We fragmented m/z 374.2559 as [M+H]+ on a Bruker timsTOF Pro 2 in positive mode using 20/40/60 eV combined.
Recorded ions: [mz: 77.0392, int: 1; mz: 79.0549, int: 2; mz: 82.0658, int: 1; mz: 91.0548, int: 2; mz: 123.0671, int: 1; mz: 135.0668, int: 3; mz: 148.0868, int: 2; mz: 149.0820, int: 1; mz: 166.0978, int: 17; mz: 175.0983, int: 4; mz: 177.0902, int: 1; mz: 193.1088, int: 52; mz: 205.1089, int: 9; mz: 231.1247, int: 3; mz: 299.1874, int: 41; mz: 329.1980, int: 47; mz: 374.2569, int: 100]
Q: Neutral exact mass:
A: 373.2478
Q: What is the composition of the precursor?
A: C20H32N5O2+
Q: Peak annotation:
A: 329.1980 C18H25N4O2+, 299.1874 C17H23N4O+, 205.1089 C10H13N4O+, 193.1088 C9H13N4O+, 166.0978 C8H12N3O+
Q: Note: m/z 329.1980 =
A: C18H25N4O2+
Q: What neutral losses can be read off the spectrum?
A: C2H7N (dimethylamine or ethylamine) to 329.1980
Q: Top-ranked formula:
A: C20H31N5O2
Q: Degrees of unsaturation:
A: 8
Q: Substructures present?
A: alcohol; tertiary amine; pyrrolidine; pyrimidine
Q: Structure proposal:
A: CN(C)CC1CC(O)CN1c1cc(NCC2(C3=CCOCC3)CC2)ncn1
